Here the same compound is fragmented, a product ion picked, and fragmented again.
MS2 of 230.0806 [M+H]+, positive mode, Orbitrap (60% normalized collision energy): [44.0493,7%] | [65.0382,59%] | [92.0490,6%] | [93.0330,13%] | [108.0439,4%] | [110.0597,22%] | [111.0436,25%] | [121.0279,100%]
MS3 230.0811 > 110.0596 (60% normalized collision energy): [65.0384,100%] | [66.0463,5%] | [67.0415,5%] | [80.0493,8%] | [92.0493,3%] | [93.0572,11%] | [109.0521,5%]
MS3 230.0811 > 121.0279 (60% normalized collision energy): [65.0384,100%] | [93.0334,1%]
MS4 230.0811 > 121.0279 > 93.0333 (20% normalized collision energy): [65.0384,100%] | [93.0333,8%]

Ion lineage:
C13H12NO3+ -(C7H4O2)-> C6H8NO+
C13H12NO3+ -(C6H7NO)-> C7H5O2+ -(CO)-> C6H5O+
FORMULA: C13H11NO3
NAME: osalmid
SMILES: O=C(Nc1ccc(O)cc1)c1ccccc1O
